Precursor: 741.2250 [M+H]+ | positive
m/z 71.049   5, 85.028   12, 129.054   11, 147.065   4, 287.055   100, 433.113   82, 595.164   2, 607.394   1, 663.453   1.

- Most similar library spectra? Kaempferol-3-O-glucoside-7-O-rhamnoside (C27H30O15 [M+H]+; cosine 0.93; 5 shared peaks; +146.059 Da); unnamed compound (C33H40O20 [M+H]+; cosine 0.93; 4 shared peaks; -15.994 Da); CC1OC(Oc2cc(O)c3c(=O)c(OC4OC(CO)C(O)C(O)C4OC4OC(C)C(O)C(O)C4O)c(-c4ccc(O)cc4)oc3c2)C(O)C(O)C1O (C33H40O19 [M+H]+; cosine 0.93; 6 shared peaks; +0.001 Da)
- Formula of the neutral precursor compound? C33H40O19
- Natural-product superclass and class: Shikimates and Phenylpropanoids / Flavonoids / Flavonols
- In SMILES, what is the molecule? CC1OC(OCC2OC(Oc3c(-c4ccc(O)cc4)oc4cc(OC5OC(C)C(O)C(O)C5O)cc(O)c4c3=O)C(O)C(O)C2O)C(O)C(O)C1O
- Proposed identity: Robinin
- Where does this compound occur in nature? Melilotus officinalis, Phaseolus vulgaris, among others
- Which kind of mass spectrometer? Orbitrap ID-X
- Energy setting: NCE 20
